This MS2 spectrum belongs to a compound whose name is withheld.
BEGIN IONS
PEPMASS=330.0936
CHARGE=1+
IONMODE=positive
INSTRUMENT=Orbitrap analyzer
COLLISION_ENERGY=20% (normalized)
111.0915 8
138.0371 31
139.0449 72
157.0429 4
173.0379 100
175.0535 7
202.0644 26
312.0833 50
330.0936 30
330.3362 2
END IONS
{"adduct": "[M+H]+", "neutral_mass": "329.0868", "formula": "C13H19N3O3S2", "smiles": "Cc1nn(C)c(C)c1S(=O)(=O)NCC(C)(O)c1cccs1"}
